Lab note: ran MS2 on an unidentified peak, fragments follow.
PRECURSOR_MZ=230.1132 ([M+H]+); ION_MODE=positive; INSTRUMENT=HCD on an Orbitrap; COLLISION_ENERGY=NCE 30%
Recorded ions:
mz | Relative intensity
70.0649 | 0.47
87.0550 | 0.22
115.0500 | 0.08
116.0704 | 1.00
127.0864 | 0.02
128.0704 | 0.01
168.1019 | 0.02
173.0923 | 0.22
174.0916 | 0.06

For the [M+H]+ case the neutral comes to 230.1132 - 1.0073 = 229.1059 Da.
There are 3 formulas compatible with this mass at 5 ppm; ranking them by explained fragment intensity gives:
C9H15N3O4 -1.5 ppm, 97%
C7H17F2N3OS -0.5 ppm, 33%
C10H16FN3S +4.5 ppm, 23%
With C9H15N3O4, the peak at m/z 116.0704 becomes C5H10NO2+; with C7H17F2N3OS it stays unassigned.
Most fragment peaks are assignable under C9H15N3O4, so it is kept (-1.5 ppm, RDBE 4).
Reading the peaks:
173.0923 C7H13N2O3+, loss of C2H3NO
116.0704 C5H10NO2+, loss of C4H6N2O2
115.0500 C4H7N2O2+, loss of C5H9NO2
87.0550 C3H7N2O+, loss of C6H9NO3
70.0649 C4H8N+, loss of C5H8N2O4; pyrrolinium (proline/pyrrolidine immonium)
On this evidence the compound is H-Gly-Gly-Pro-OH (C9H15N3O4), SMILES NCC(=O)NCC(=O)N1CCCC1C(=O)O.
Any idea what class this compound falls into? Organic acids and derivatives > Carboxylic acids and derivatives > Amino acids, peptides, and analogues
